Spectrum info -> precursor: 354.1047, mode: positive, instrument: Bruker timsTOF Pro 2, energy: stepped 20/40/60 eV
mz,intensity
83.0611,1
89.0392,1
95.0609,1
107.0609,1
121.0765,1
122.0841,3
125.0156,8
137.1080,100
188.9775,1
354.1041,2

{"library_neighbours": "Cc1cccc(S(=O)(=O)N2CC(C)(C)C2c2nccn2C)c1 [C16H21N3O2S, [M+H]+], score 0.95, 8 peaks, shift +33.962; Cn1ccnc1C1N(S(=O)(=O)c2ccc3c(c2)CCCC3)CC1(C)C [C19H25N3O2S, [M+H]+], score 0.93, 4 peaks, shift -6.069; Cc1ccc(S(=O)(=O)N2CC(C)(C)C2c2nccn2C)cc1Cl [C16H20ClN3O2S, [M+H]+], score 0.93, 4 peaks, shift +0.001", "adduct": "[M+H]+", "neutral_mass": "353.0965", "formula": "C16H20ClN3O2S", "fragments": "137.1080 C8H13N2+; 125.0156 C7H6Cl+", "smiles": "Cc1cccc(Cl)c1S(=O)(=O)N1CC(C)(C)C1c1nccn1C"}
